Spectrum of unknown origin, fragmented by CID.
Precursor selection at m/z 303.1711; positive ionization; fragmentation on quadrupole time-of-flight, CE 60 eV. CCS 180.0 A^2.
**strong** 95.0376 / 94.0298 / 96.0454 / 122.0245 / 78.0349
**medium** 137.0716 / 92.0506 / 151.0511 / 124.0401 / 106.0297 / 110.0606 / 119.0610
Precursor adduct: [M+H]+
Exact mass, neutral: 302.1630
What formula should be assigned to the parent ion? C17H23N2O3+
What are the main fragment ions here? 151.0511 C7H7N2O2+; 137.0716 C7H9N2O+; 122.0245 C6H4NO2+; 96.0454 C5H6NO+; 95.0376 C5H5NO+; 94.0298 C5H4NO+; 92.0506 C6H6N+; 78.0349 C5H4N+
The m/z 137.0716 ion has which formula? C7H9N2O+
Seeing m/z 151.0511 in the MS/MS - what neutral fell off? C10H16O
MolecularFormula: C17H22N2O3
Unsaturation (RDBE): 8
Structural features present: amide; pyridine; morpholine
In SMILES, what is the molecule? O=C(c1ccnc(OC2CCC2)c1)N1CCOC(C2CC2)C1
